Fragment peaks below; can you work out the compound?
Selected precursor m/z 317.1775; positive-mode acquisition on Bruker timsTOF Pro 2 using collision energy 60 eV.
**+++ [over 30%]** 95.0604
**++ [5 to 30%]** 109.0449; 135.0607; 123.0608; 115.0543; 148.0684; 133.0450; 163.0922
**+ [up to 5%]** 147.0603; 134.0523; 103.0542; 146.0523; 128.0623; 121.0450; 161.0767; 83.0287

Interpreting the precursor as [M+H]+ gives M = 317.1775 - 1.0073, i.e. 316.1702 Da.
Against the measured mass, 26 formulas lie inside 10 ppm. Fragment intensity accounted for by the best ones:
C17H21FN4O +0.9 ppm, 100%
C14H22F2N4O2 -2.7 ppm, 90%
C15H26FN2O2P -4.3 ppm, 90%
C10H18F2N10 +5.8 ppm, 100%
Tie-break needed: C17H21FN4O = C10H18F2N10 on fragment coverage. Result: C17H21FN4O (+0.9 ppm, RDBE 9).
Taking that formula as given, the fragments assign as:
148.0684 C10H9F+, loss of C7H13N4O
135.0607 C9H8F+, loss of C8H14N4O
133.0450 C9H6F+, loss of C8H16N4O
123.0608 C8H8F+, loss of C9H14N4O
115.0543 C9H7+, loss of C8H15FN4O
109.0449 C7H6F+, loss of C10H16N4O; fluorobenzyl
95.0604 C5H7N2+, loss of C12H15FN2O
The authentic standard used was 1-(5-fluoro-2-methyl-1,2,3,4-tetrahydronaphthalen-1-yl)-3-[(1-methyl-1H-imidazol-2-yl)methyl]urea, C17H21FN4O, SMILES CC1CCc2c(F)cccc2C1NC(=O)NCc1nccn1C.
